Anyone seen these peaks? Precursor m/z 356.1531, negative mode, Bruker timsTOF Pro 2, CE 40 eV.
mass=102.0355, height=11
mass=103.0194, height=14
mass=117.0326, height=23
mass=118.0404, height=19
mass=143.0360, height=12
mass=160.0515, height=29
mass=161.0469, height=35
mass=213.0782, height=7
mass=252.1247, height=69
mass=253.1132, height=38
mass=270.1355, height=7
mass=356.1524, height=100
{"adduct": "[M-H]-", "formula": "C18H20FN5O2", "smiles": "c1(C(=O)N2C3CCCC2CN(C(=O)C2(F)CC2)C3)cncc2nc[nH]c12"}
